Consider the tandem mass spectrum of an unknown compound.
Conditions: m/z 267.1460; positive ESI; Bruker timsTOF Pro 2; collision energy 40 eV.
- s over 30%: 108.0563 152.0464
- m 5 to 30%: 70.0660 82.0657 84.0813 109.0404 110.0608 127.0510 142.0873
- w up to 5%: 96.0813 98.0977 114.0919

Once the [M+H]+ adduct is accounted for, M = 267.1460 - 1.0073 = 266.1387 Da.
With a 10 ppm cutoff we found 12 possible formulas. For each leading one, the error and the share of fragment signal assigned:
C9H19FN4O4 -1.2 ppm, 100%
C10H23N2O4P -3.1 ppm, 86%
C12H18N4O3 +3.1 ppm, 100%
Fragment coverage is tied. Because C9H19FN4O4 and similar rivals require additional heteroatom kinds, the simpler C12H18N4O3 is chosen (+3.1 ppm; RDBE 6).
Reading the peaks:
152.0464 C6H6N3O2+, loss of C6H13NO
142.0873 C7H12NO2+, loss of C5H7N3O
127.0510 C5H7N2O2+, loss of C7H12N2O
110.0608 C6H8NO+, loss of C6H11N3O2
109.0404 C5H5N2O+, loss of C7H14N2O2
108.0563 C5H6N3+, loss of C7H13NO3
84.0813 C5H10N+, loss of C7H9N3O3; tetrahydropyridinium (piperidine type)
82.0657 C5H8N+, loss of C7H11N3O3
70.0660 C4H8N+, loss of C8H11N3O3
Confirmed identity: 3-methoxy-N-(2-methoxypyrimidin-4-yl)piperidine-1-carboxamide, C12H18N4O3, N1(C(=O)Nc2ccnc(OC)n2)CCCC(OC)C1
